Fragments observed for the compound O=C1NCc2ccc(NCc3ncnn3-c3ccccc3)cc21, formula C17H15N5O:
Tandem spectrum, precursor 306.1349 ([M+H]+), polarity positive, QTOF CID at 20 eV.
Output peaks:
146.0722: 100 [C8H8N3+]; 306.1360: 33 [C17H16N5O+]; 161.0718: 28 [C9H9N2O+]; 158.0722: 6 [C9H8N3+]
Collision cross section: 172.1
